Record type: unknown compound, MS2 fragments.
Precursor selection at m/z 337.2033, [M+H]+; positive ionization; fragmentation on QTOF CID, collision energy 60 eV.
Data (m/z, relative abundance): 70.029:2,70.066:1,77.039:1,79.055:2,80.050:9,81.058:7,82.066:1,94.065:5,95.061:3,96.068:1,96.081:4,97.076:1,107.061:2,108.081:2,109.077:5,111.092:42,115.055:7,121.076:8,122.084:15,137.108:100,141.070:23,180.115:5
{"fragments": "141.070 C11H9+, 137.108 C8H13N2+, 122.084 C7H10N2+, 121.076 C7H9N2+, 111.092 C6H11N2+, 109.077 C6H9N2+, 94.065 C6H8N+, 80.050 C5H6N+", "formula": "C20H24N4O", "rdbe": "11", "smiles": "Cc1nn(C)c(C)c1C(C)NC(=O)NCc1cccc2ccccc12"}
